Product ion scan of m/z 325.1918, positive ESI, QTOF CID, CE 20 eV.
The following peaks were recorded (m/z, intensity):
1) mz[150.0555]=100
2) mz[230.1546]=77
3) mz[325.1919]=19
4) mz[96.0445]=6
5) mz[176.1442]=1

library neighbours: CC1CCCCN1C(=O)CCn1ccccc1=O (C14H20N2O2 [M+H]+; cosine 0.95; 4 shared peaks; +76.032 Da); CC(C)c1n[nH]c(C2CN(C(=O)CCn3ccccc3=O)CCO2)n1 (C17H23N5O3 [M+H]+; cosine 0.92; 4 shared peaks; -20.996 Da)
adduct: [M+H]+
formula: C20H24N2O2
fragments: 230.1546 C15H20NO+, 150.0555 C8H8NO2+, 96.0445 C5H6NO+
smiles: CC1(c2ccccc2)CCCN(C(=O)CCn2ccccc2=O)C1
name: 1-[3-(3-methyl-3-phenylpiperidin-1-yl)-3-oxopropyl]-1,2-dihydropyridin-2-one
